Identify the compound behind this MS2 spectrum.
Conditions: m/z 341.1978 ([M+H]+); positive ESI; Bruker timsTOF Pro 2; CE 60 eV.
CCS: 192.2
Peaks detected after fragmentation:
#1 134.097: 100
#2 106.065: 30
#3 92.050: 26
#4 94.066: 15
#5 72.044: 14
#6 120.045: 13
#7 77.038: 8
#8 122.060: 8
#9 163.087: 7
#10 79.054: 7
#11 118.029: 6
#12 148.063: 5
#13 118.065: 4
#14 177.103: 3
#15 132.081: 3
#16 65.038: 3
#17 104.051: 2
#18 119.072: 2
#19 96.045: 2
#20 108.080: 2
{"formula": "C19H24N4O2", "name": "N2,N2,6-trimethyl-N5-[3-(3-methylpyridin-2-yl)propyl]pyridine-2,5-dicarboxamide", "smiles": "C(=O)(c1ccc(C(=O)NCCCc2ncccc2C)c(C)n1)N(C)C"}
